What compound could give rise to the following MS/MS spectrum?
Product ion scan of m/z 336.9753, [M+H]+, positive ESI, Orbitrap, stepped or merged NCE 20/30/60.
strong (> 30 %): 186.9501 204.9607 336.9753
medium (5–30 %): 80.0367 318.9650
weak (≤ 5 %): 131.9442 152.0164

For [M+H]+ the neutral molecule weighs 336.9753 - 1.0073 = 335.9680.
The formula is C12H9BrN4OS (-0.1 ppm, RDBE 10).
Assigned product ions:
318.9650 C12H8BrN4S+, loss of water (H2O)
186.9501 C5H4BrN2O+, loss of C7H6N2S
80.0367 C4H4N2+, loss of C8H6BrN2OS
Give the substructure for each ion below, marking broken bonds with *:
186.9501 *C(=O)c1nn(C)cc1Br
80.0367 *c1cn(C)nc1*
These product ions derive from Cn1cc(Br)c(C(=O)Nc2nc3ccccc3s2)n1, molecular formula C12H9BrN4OS.
